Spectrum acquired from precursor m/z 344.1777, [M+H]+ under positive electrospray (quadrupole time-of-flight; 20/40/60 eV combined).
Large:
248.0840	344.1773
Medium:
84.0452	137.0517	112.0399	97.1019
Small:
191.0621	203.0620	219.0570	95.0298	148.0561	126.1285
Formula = C19H22FN3O2
Smiles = O=C1CC(c2nc(-c3ccc(F)cc3)no2)CN1C1CCCCCC1
